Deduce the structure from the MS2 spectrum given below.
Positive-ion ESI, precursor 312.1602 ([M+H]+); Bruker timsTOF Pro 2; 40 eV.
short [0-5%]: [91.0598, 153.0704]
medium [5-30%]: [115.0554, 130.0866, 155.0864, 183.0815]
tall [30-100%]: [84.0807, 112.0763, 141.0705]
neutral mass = 311.1521
formula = C19H21NO3
groups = carboxylic acid; amide; benzene ring; piperidine
smiles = O=C(O)C1CCCN(C(=O)CCc2ccc3ccccc3c2)C1
